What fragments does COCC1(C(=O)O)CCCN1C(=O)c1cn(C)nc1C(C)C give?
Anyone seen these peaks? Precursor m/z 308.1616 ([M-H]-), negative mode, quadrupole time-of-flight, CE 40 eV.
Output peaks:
strong (>30%): 214.0990 [C12H12N3O-] 215.1061 230.1303 [C13H16N3O-] 232.1454 [C13H18N3O-]
medium (5-30%): 189.0906 204.1152 [C11H14N3O-] 213.0915 217.1221
Ion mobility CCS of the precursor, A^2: 173.3
